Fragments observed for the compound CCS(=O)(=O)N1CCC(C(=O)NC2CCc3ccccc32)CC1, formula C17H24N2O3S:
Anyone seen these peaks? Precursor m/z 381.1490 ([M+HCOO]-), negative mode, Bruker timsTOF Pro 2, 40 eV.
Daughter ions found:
**DOMINANT, over 30%** 79.980; 108.013; 243.145; 243.150
**INTERMEDIATE, 5 to 30%** 98.060; 108.016; 243.154
**MINOR, up to 5%** 316.134
